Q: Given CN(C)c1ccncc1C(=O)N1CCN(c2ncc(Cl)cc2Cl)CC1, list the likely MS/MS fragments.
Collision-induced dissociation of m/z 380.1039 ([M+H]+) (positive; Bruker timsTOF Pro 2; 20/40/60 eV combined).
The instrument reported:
Ion m/z | Rel. Int. (%) | Annotation
----- | ----- | -----
78.0345 | 3 | C5H4N+
92.0499 | 4 | C6H6N+
94.0656 | 7 | 
119.0608 | 3 | C7H7N2+
121.0763 | 18 | C7H9N2+
149.0713 | 100 | C8H9N2O+
380.1045 | 44 | C17H20Cl2N5O+
